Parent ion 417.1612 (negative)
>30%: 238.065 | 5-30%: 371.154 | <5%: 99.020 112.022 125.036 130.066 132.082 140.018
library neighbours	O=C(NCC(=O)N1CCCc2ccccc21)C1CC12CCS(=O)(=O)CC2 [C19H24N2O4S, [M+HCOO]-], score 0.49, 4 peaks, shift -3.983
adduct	[M+HCOO]-
candidate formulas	C13H30Cl2N6S (+0.1 ppm), C19H24N4O2S (+2.7 ppm), C16H23ClF2N6 (-2.9 ppm), C13H29ClN4O4S (+8.6 ppm), C17H23F3N4S (+9.3 ppm); 82 CHNOPSFCl formulas within 10 ppm
formula	C19H24N4O2S
neutral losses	CH2O2 (formic acid from the adduct) to 371.154
smiles	Cc1nc(C)c(C(C)NC(=O)NCC(=O)N2CCCc3ccccc32)s1
instrument	Bruker timsTOF Pro 2
collision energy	stepped 20/40/60 eV
ccs	194.8
